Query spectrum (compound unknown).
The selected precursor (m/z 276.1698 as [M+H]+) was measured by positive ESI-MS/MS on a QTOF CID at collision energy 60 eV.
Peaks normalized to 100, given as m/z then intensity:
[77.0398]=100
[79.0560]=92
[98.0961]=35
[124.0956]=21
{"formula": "C15H21N3O2", "smiles": "CC(=O)NC1(c2noc(C3CC=CC3)n2)CCCCC1", "name": "N-{1-[5-(cyclopent-3-en-1-yl)-1,2,4-oxadiazol-3-yl]cyclohexyl}acetamide"}
